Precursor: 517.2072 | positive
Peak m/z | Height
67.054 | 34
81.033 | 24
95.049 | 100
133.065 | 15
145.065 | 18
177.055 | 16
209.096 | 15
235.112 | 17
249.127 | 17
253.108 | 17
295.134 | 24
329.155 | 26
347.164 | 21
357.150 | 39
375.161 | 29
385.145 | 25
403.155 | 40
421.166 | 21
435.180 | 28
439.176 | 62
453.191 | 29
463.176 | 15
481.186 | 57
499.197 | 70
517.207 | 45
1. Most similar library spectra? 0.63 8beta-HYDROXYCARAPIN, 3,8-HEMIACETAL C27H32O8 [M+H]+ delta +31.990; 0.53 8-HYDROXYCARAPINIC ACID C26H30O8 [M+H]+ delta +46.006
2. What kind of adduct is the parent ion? [M+H]+
3. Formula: C27H32O10
4. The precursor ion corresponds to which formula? C27H33O10+
5. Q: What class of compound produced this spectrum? Fatty Acyls / Eicosanoids
6. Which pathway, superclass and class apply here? Terpenoids > Triterpenoids > Limonoids
7. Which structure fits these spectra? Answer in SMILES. COC(=O)C(O)C1C2(C)CC3(O)C(C(=O)C2O)C24OC25CC(=O)OC(c2ccoc2)C5(C)CCC4C13C
8. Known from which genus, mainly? Khaya
9. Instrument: Orbitrap ID-X
10. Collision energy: stepped or merged NCE 20/30/60
